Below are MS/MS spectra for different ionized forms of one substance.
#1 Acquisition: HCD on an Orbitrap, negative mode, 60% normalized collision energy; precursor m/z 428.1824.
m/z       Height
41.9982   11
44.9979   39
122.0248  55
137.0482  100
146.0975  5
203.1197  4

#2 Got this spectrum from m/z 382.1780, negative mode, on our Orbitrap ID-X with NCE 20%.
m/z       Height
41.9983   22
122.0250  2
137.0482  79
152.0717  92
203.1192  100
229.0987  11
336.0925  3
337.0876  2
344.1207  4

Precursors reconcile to 383.1842 from 428.1824 as [M+HCOO]-, 383.1853 from 382.1780 as [M-H]-.
FORMULA	C21H25N3O4
FRAGMENTS	from the [M+HCOO]- precursor, 203.1197 C12H15N2O-, 146.0975 C10H12N-, 137.0482 C7H7NO2-, 122.0248 C6H4NO2-, 41.9982 CNO-
SMILES	C(=O)(NCC1CC(=O)N(c2ccc(C)cc2)C1)Nc1ccc(OC)c(OC)c1
